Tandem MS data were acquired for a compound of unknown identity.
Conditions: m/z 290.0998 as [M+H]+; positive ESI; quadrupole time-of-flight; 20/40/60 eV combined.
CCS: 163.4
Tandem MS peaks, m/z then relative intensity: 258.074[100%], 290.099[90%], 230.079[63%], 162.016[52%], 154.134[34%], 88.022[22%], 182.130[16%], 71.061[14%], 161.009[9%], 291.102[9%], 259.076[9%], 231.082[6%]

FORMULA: C11H19N3O2S2
GROUPS: ester, methoxy, aniline nitrogen, thioether
SMILES: COC(=O)C(CC(C)C)Sc1nnc(N(C)C)s1
NAME: methyl 2-{[5-(dimethylamino)-1,3,4-thiadiazol-2-yl]sulfanyl}-4-methylpentanoate
